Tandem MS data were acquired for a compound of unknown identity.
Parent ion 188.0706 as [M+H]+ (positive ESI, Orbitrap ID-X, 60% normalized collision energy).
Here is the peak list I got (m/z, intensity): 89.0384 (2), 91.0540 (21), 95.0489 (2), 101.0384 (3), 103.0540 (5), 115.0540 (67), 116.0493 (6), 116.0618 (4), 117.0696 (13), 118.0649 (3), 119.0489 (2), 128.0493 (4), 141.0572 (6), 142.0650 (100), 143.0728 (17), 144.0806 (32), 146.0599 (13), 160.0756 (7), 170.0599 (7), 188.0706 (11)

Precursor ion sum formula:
C11H10NO2+
Assigned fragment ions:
170.0599 C11H8NO+; 160.0756 C10H10NO+; 146.0599 C9H8NO+; 144.0806 C10H10N+; 143.0728 C10H9N+; 142.0650 C10H8N+; 141.0572 C10H7N+; 128.0493 C9H6N+
What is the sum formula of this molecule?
C11H9NO2
Any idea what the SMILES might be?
Cc1cc2cccc(C(=O)O)c2cn1
